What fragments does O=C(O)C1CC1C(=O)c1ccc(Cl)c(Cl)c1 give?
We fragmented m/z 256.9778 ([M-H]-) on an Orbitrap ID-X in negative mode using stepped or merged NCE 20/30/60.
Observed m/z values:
**SMALL (≤ 5 %)** 144.962	194.977
**MEDIUM (5–30 %)** 67.018	141.034	177.011
**LARGE (> 30 %)** 197.964	212.987	256.977
